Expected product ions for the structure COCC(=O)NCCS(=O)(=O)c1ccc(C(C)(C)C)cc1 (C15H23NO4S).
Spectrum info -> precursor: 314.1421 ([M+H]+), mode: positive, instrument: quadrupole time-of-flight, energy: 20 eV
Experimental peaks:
116.071,7
147.117,2
197.064,6
225.095,7
254.122,100
296.132,9
314.143,32
Collision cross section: 178.5
